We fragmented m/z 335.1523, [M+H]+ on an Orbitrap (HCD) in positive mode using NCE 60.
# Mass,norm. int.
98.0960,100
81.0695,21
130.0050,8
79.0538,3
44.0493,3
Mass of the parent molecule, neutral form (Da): 334.1448. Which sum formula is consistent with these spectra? C18H23ClN2O2. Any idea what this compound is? 3-chloro-4-{[1-(cyclohex-3-ene-1-carbonyl)piperidin-4-yl]methoxy}pyridine. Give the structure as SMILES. O=C(C1CC=CCC1)N1CCC(COc2ccncc2Cl)CC1.
